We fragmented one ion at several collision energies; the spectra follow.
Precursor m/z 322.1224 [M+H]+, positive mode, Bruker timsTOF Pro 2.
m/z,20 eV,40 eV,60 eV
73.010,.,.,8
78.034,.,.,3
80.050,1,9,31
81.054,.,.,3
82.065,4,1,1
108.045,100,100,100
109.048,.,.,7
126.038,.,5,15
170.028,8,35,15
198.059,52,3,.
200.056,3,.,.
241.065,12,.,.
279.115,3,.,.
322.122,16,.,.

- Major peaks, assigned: 241.065 C10H13N2O3S+; 198.059 C9H12NO2S+; 170.028 C7H8NO2S+; 126.038 C6H8NS+; 108.045 C6H6NO+; 80.050 C5H6N+
- Which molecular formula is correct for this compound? C15H19N3O3S
- What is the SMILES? CCOC(=O)c1sc(C(C)NC(=O)c2cccn2C)nc1C
